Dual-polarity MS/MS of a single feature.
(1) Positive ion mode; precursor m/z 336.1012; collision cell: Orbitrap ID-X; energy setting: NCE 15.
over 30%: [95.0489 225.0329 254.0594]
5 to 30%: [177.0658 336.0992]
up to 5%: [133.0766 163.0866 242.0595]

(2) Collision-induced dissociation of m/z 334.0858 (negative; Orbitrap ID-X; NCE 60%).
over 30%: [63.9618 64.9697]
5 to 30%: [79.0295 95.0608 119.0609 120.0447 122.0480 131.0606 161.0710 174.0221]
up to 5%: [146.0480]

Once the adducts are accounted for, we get 335.0939 from 336.1012 as [M+H]+, 335.0931 from 334.0858 as [M-H]-.
Formula: C15H17N3O4S
Fragments: from the [M-H]- precursor, 161.0710 C9H9N2O-; 131.0606 C8H7N2-; 119.0609 C7H7N2-; 64.9697 HO2S-; 63.9618 O2S-
Smiles: Cc1ccc(CNS(=O)(=O)c2ccc(-c3n[nH]c(C)c3C)o2)o1
Name: 5-(3,4-DIMETHYL-1H-PYRAZOL-5-YL)-N-[(5-METHYLFURAN-2-YL)METHYL]FURAN-2-SULFONAMIDE
